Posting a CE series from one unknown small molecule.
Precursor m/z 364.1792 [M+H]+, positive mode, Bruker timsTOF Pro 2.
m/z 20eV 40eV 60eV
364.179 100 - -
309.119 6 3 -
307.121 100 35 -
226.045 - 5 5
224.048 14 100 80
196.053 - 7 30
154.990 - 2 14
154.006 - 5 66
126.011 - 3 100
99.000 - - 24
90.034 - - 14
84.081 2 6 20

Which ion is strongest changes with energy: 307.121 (C16H20ClN2O2+) at the low end, 126.011 (C6H5ClN+) at the high end.
1. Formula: C19H26ClN3O2
2. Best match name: 2-chloro-N-cyclopropyl-5-(2-methylpropanamido)-N-[(pyrrolidin-2-yl)methyl]benzamide
3. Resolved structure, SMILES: CC(C)C(=O)Nc1ccc(Cl)c(C(=O)N(CC2CCCN2)C2CC2)c1
